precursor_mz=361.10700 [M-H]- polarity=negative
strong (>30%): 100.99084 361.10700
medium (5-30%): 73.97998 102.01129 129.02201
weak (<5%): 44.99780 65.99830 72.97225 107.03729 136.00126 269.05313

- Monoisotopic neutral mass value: 362.1146
- Which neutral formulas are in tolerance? C17H19ClN4O3 (-0.8 ppm), C15H15FN6O4 (+1.1 ppm), C10H25Cl2N6O2P (-3.0 ppm), C18H14F4N4 (-3.3 ppm), C10H24ClFN6OS2 (+4.7 ppm); 56 CHNOPSFCl formulas within 5 ppm
- Formula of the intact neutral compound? C17H19ClN4O3
- Assign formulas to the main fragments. 129.02201 C5H6ClN2-; 100.99084 C3H2ClN2-
- What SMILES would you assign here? CCn1ncc(Cl)c1C(=O)Nc1ccc(C(=O)N2CCOCC2)cc1
- Instrument: Orbitrap ID-X
- CE: merged NCE 20/45/60
